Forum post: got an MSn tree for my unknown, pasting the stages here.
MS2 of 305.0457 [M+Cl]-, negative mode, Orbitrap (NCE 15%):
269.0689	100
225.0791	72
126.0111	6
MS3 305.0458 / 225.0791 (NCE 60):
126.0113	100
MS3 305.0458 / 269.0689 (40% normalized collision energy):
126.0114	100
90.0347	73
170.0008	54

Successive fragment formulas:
C12H15Cl2N2O3-, minus CHClO2 gives C11H14ClN2O-
C12H15Cl2N2O3-, minus ClH gives C12H14ClN2O3-
What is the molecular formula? C12H15ClN2O3. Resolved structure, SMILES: CC(C)(C)NC(=O)Nc1ccc(Cl)c(C(=O)O)c1.
